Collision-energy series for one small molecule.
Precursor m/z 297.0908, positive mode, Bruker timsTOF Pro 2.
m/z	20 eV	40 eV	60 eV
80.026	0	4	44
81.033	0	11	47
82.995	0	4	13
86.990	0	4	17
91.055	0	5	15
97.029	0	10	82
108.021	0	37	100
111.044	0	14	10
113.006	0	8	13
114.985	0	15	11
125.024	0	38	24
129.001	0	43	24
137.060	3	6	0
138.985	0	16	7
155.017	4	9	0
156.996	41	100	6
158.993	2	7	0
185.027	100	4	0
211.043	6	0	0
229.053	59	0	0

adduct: [M+H]+
fragments: 229.053 C10H13O4S+, 185.027 C8H9O3S+, 91.055 C7H7+
formula: C13H16N2O4S
smiles: CCOc1ccc(S(=O)(=O)n2ccnc2)c(OCC)c1
